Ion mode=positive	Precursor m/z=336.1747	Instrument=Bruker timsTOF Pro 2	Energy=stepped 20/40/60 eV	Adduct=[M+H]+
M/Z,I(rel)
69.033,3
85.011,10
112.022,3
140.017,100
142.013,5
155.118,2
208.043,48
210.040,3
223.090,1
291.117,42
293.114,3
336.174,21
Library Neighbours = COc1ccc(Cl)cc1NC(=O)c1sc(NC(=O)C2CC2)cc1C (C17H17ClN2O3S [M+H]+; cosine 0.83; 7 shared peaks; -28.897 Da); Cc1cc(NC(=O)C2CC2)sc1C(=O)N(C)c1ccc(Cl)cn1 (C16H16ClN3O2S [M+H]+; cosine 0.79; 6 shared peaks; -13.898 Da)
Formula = C17H25N3O2S
Fragments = 291.117 C15H19N2O2S+, 208.043 C10H10NO2S+, 140.017 C6H6NOS+, 112.022 C5H6NS+, 69.033 C4H5O+
Neutral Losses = C2H7N (dimethylamine or ethylamine) to 291.117
Rdbe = 7
Smiles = c1(NC(=O)C2CC2)cc(C)c(C(=O)NCC(C2CC2)N(C)C)s1
